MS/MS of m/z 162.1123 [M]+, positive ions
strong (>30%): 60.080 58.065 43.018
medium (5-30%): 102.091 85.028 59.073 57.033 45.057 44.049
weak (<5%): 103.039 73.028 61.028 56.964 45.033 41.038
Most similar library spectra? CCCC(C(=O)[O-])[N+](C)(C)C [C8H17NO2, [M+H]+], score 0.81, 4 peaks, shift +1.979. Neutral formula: C7H16NO3+. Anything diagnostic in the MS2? 85.028 = acylcarnitine marker, 60.080 = protonated trimethylamine, 58.065 = dimethyliminium. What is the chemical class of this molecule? Quaternary ammonium salts. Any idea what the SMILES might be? C[N+](C)(C)CC(O)CC(=O)O. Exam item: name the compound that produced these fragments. L-carnitine. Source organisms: Homo sapiens, Caenorhabditis elegans. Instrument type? Orbitrap ID-X. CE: 60% (normalized).
